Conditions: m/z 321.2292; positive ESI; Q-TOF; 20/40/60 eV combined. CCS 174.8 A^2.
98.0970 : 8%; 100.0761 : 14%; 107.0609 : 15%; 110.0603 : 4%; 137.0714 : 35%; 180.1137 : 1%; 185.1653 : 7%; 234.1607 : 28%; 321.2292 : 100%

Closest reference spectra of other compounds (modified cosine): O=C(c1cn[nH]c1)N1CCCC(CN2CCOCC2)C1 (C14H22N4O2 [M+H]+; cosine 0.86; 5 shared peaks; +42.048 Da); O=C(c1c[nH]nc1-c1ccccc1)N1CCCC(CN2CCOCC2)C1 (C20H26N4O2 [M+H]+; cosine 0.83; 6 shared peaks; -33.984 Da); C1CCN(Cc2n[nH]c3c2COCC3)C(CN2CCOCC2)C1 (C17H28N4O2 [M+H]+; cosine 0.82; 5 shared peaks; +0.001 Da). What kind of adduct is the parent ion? [M+H]+. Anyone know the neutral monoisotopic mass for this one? 320.2212. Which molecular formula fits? C17H28N4O2. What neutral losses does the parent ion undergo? C4H9NO (morpholine) to 234.1607. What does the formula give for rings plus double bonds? 6. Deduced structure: C1CC(CN2CCOCC2)CN(Cc2n[nH]c3c2COCC3)C1.
